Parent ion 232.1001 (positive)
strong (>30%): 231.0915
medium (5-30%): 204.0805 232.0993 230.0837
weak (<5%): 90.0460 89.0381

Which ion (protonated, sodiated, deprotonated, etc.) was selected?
[M]+
Formula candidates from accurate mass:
C13H13FN2O (-2.3 ppm), C16H12N2 (+2.6 ppm), C8H13F5N2 (+3.3 ppm), C5H15ClF2N6 (-3.6 ppm), C6H10F2N8 (+4.3 ppm)
Which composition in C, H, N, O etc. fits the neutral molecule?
C16H12N2
npclassifier:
Alkaloids; Tryptophan alkaloids
Functional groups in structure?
benzene ring; indole
Exam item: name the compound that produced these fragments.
1H,1'H-3,3'-biindole
Structure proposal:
c1ccc2c(-c3c[nH]c4ccccc34)c[nH]c2c1
Organisms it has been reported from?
Clonostachys rosea
Instrument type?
Orbitrap ID-X
Energy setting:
60% (normalized)
